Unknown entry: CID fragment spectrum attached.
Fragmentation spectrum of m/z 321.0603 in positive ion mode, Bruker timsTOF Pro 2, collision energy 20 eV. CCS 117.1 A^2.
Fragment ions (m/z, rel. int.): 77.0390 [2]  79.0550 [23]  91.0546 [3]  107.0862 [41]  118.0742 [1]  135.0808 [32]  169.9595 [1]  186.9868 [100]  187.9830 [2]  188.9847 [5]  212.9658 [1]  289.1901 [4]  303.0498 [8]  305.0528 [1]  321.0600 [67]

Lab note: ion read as [M+H-NH3]+, so M = 321.0603 + 16.0193 = 337.0796 Da.
Allowing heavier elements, C15H20BrN3O fits at +1.8 ppm (RDBE 7).
Fragment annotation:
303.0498 C15H16BrN2+, loss of water (H2O)
186.9868 C6H8BrN2+, loss of C9H10O
135.0808 C9H11O+, loss of C6H7BrN2
107.0862 C8H11+, loss of C7H7BrN2O
91.0546 C7H7+, loss of C8H11BrN2O
79.0550 C6H7+, loss of C9H11BrN2O
Pretty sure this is NC1CCC2(CC1)CC2C(=O)NCc1ncccc1Br - formula checks out as C15H20BrN3O.
